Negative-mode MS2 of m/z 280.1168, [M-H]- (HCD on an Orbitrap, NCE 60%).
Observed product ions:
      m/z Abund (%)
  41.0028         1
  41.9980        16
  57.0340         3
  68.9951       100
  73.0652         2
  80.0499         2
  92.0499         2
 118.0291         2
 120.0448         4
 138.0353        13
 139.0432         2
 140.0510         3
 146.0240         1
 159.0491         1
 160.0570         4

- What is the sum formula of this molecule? C12H18F3NO3
- Assigned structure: CC(C)(C)OC(=O)N1CCC(C(=O)C(F)(F)F)CC1
